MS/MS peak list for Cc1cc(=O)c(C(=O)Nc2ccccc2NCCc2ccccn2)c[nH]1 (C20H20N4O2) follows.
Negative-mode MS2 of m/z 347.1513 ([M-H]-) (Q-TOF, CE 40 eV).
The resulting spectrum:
**STRONG (> 30 %)** 224.0837 [C13H10N3O-]
**MEDIUM (5–30 %)** 108.0466 [C6H6NO-],92.0511 [C6H6N-],254.0938 [C14H12N3O2-],242.0939 [C13H12N3O2-]
**WEAK (≤ 5 %)** 133.0412 [C7H5N2O-],117.0469 [C7H5N2-],236.0846 [C14H10N3O-],107.0376
